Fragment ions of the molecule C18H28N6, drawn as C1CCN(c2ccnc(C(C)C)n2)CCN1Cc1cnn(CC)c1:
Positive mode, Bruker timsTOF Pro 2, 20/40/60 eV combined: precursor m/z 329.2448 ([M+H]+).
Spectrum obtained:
81.0451,"32.4" "C4H5N2+"; 109.0769,"100.0" "C6H9N2+"; 122.0843,"2.3" "C7H10N2+"; 123.0927,"7.0" "C7H11N2+"; 150.1035,"8.9" "C8H12N3+"; 164.1193,"7.1" "C9H14N3+"; 329.2458,"59.7" "C18H29N6+"
